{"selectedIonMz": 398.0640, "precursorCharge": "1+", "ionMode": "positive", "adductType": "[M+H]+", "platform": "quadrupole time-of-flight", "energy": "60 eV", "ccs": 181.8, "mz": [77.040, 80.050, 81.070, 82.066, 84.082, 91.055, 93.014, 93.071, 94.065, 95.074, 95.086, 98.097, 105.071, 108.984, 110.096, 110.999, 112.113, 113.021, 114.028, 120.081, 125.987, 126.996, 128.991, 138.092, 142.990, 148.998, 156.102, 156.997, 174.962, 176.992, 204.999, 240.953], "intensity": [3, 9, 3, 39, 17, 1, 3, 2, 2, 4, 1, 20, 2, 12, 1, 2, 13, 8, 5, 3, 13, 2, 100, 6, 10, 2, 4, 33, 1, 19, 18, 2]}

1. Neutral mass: 397.0562
2. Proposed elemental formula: C15H18ClF2NO5S
3. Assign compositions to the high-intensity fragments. 176.992 C7H4ClF2O+, 128.991 C6H3ClF+, 98.097 C6H12N+, 84.082 C5H10N+, 82.066 C5H8N+
4. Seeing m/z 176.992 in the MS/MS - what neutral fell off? C8H15NO4S
5. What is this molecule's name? 3-{1-[3-chloro-4-(difluoromethoxy)benzenesulfonyl]piperidin-4-yl}propanoic acid
6. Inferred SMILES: O=C(O)CCC1CCN(S(=O)(=O)c2ccc(OC(F)F)c(Cl)c2)CC1
